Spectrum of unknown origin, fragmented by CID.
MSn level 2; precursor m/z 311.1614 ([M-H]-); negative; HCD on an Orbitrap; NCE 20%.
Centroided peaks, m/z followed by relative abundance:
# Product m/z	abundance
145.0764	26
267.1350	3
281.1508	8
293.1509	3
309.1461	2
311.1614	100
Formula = C16H20N6O
Smiles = c12nc(Nc3cc(C)cc(C)c3)nc(NCCO)c1cnn2C
